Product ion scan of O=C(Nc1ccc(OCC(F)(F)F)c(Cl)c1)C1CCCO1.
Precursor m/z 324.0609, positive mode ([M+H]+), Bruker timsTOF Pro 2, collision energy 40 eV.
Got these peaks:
m/z|norm. int.|Ion
71.050|1.00|C4H7O+
142.006|0.03|C6H5ClNO+
224.010|0.18|C10H7ClNO3+
226.022|0.03|C11H7ClF2N+
236.006|0.02|
CCS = 171.8
